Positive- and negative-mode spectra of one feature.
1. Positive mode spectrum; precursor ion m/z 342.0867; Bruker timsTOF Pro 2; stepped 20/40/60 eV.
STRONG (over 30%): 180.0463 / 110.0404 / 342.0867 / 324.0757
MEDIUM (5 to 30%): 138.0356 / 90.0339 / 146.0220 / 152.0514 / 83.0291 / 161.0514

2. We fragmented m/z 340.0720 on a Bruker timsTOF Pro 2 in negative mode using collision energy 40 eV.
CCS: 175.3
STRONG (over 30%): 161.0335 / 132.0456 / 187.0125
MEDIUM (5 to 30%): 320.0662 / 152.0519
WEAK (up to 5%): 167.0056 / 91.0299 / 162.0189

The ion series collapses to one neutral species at 341.0794 from 342.0867 as [M+H]+, 341.0793 from 340.0720 as [M-H]-.
What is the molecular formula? C15H11F4N3O2
Fragmentation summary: from the [M+H]+ precursor, 324.0757 C15H10F4N3O+; 180.0463 C9H7FNO2+; 161.0514 C9H6FN2+; 110.0404 C6H5FN+; 90.0339 C6H4N+
Compound: 3-acetamido-4-fluoro-N-[6-(trifluoromethyl)pyridin-2-yl]benzamide
Structure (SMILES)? CC(=O)Nc1cc(C(=O)Nc2cccc(C(F)(F)F)n2)ccc1F
